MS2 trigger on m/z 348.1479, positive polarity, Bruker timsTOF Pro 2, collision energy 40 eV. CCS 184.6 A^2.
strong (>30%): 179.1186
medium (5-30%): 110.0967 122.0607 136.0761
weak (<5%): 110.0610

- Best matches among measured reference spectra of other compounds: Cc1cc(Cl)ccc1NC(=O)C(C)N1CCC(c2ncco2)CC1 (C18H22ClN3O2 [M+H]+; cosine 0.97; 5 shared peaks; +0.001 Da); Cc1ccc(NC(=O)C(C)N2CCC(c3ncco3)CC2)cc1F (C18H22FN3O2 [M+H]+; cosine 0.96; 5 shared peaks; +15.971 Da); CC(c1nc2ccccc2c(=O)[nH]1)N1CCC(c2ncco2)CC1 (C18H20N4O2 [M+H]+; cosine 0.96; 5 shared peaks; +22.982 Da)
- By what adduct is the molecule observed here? [M+H]+
- Assigned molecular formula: C18H22ClN3O2
- Structural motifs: amide; tertiary amine; benzene ring; piperidine; aryl chloride
- Which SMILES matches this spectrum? Clc1cccc(NC(=O)C(C)N2CCC(c3ncco3)CC2)c1C
